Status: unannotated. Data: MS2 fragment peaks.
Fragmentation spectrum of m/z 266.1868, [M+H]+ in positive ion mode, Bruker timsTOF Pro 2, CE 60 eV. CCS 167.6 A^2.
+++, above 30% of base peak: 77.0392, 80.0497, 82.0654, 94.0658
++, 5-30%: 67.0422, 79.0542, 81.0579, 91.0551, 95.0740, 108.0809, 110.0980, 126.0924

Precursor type [M+H]+; M(neutral) = 266.1868 - 1.0073 = 265.1795 Da.
Entry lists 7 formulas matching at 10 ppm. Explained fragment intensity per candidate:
C7H23N9S -0.7 ppm, 34%
C14H23N3O2 +1.9 ppm, 100%
C9H24ClN7 +5.1 ppm, 0%
C7H20FN9O +7.7 ppm, 36%
Fragment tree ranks C14H23N3O2 first (+1.9 ppm, RDBE 5).
Assigned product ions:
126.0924 C7H12NO+, loss of C7H12N2O
110.0980 C7H12N+, loss of C7H12N2O2
108.0809 C7H10N+, loss of C7H14N2O2
95.0740 C6H9N+, loss of C8H15N2O2
94.0658 C6H8N+, loss of C8H16N2O2
82.0654 C5H8N+, loss of C9H16N2O2
81.0579 C5H7N+, loss of C9H17N2O2
80.0497 C5H6N+, loss of C9H18N2O2
67.0422 C4H5N+, loss of C10H19N2O2
Which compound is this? 1-[(3,5-diethyl-1,2-oxazol-4-yl)methyl]-3-(3-methylcyclobutyl)urea, C14H23N3O2, SMILES CCc1onc(CC)c1CNC(=O)NC1CC(C)C1.
